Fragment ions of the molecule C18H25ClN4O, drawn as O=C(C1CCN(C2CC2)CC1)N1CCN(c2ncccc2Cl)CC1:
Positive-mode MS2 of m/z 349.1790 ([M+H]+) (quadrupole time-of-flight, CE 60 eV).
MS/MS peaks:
181.0533|45 = C9H10ClN2+; 155.0376|80 = C7H8ClN2+; 152.1074|100 = C9H14NO+; 134.0972|35 = C9H12N+; 124.1123|81 = C8H14N+; 96.0811|39 = C6H10N+; 94.0657|36 = C6H8N+; 82.0658|43 = C5H8N+
Ion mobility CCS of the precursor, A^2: 184.8
